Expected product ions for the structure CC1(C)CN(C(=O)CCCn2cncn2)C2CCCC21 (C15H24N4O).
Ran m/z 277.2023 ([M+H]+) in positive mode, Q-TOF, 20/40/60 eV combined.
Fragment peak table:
277.2025 4
208.1700 100
140.1067 2
123.1171 2
98.0600 10
86.0602 10
81.0701 6
79.0544 2
CCS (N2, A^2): 165.1
